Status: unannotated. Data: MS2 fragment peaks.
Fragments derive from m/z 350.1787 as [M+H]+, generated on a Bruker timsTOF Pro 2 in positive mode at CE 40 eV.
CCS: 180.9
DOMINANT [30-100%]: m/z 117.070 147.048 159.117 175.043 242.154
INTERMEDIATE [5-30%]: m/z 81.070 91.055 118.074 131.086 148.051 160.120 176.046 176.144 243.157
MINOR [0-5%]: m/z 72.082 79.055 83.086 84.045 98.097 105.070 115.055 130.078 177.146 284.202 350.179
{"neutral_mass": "349.1712", "precursor_ion": "C19H28NO3S+", "fragments": "242.154 C16H20NO+; 176.144 C12H18N+; 175.043 C7H11O3S+; 159.117 C12H15+; 147.048 C6H11O2S+; 117.070 C9H9+; 91.055 C7H7+; 81.070 C6H9+", "diagnostic_ions": "91.055 = benzyl/tropylium", "formula": "C19H27NO3S", "rdbe": "7", "groups": "amide, benzene ring, pyrrolidine", "smiles": "CC1(C)CC(c2ccccc2)N(C(=O)CC2CCCS(=O)(=O)C2)C1"}
